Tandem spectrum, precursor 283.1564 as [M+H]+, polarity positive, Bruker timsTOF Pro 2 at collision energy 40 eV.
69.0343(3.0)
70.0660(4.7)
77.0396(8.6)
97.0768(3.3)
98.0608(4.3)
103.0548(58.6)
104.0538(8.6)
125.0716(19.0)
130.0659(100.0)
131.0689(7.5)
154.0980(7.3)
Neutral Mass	282.1481
Formula	C16H18N4O
Smiles	Cc1noc(C2CCN(C(C)c3cccc(C#N)c3)C2)n1
